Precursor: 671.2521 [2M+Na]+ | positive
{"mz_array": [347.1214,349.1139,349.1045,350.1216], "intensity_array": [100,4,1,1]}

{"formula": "C16H21FN2O2S", "rdbe": "7", "instrument": "Bruker timsTOF Pro 2", "collision_energy": "40 eV", "ccs": "252.8"}
